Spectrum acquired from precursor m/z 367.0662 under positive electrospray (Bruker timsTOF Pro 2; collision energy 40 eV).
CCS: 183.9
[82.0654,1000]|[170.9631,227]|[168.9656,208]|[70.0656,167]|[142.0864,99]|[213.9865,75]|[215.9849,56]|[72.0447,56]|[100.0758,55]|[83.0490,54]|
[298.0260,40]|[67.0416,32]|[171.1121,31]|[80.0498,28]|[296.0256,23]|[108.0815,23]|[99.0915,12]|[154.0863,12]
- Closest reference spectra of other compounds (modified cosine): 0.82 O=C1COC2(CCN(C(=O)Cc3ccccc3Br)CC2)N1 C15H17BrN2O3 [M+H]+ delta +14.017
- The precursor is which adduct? [M+H]+
- State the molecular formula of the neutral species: C16H19BrN2O3
- Deduce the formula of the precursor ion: C16H20BrN2O3+
- Name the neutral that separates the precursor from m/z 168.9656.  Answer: C9H14N2O3
- Resolved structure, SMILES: CC1OC2(CCN(C(=O)Cc3ccc(Br)cc3)CC2)NC1=O
- Compound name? 8-[2-(4-bromophenyl)acetyl]-2-methyl-1-oxa-4,8-diazaspiro[4.5]decan-3-one
